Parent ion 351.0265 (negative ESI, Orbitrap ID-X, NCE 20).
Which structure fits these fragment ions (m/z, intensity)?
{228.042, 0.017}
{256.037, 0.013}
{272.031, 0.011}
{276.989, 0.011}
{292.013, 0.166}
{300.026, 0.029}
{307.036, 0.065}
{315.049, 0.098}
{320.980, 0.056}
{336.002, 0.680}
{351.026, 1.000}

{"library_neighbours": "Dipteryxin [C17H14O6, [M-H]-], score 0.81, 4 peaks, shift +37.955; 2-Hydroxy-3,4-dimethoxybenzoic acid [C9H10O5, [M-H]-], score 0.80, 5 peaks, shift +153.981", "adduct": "[M-H]-", "candidate_formulas": "C10H13F5N2O2S2 (-0.2 ppm), C9H18ClO10P (+3.3 ppm), C16H13ClO7 (-3.4 ppm), C11H14F5O3PS (+4.6 ppm); 78 CHNOPSFCl formulas within 5 ppm", "formula": "C16H13ClO7", "fragments": "336.002 C15H9ClO7-; 320.980 C14H6ClO7-; 315.049 C16H11O7-; 307.036 C15H12ClO5-; 292.013 C14H9ClO5-", "class": "Phenylpropanoids and polyketides > Isocoumarins and derivatives", "np_class": "Shikimates and Phenylpropanoids; Coumarins", "smiles": "COC1=C(Cl)C(C)(O)c2c(oc(=O)c3c(O)cc(OC)cc23)C1=O", "name": "(1R)-2-chloro-1,7-dihydroxy-3,9-dimethoxy-1-methylbenzo[c]chromene-4,6-dione"}
